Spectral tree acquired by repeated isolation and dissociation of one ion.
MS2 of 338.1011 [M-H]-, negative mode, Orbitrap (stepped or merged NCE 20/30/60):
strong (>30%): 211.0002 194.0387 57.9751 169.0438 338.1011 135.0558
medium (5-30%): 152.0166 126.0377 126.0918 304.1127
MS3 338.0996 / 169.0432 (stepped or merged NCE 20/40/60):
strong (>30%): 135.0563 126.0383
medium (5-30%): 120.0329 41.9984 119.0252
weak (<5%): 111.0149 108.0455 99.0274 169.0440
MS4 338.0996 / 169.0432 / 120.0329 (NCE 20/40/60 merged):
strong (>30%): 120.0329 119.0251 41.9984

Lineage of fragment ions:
C15H20N3O2S2-, minus C8H11NOS gives C7H9N2OS-
1. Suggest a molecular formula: C15H21N3O2S2
2. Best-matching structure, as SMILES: Cc1sc(NC(=S)NC(=O)C2CCCCC2)c(C(N)=O)c1C
